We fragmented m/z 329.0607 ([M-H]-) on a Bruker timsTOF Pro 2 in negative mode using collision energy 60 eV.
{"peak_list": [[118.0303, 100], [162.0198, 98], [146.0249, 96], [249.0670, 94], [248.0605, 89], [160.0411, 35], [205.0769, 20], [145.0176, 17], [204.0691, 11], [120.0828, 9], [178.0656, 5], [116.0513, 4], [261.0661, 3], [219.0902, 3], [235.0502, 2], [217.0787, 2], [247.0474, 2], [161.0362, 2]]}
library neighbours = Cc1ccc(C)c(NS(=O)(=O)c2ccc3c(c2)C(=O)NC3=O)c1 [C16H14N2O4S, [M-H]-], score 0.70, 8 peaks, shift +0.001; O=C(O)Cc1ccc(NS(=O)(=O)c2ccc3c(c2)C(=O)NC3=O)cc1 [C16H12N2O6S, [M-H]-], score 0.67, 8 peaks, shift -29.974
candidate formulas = C16H14N2O4S (+1.7 ppm), C18H16Cl2N2 (-3.3 ppm), C9H8F6N6O (+4.8 ppm); 91 CHNOPSFCl formulas within 10 ppm
formula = C16H14N2O4S
smiles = CCc1ccccc1NS(=O)(=O)c1ccc2c(c1)C(=O)NC2=O
